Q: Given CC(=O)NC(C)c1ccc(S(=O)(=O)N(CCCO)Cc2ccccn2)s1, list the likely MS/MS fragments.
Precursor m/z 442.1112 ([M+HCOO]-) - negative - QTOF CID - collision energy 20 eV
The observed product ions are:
**medium (5-30%)** 168.049 [C8H10NOS-], 396.106 [C17H22N3O4S2-]
**tall (above 30% of base peak)** 232.011 [C8H10NO3S2-]
Collision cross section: 193.8
